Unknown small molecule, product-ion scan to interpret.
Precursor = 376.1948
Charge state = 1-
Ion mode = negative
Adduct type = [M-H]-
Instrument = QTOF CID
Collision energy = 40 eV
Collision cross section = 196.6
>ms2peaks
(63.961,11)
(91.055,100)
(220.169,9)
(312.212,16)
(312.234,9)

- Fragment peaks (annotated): 312.234 C21H30NO-, 91.055 C7H7-, 63.961 O2S-
- What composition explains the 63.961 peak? O2S-
- Predicted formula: C21H31NO3S
- Total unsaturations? 7
- Functional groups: amide; sulfone; benzene ring
- Structural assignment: O=C(CC1CCS(=O)(=O)C1)NC(Cc1ccccc1)CC1CCCCC1
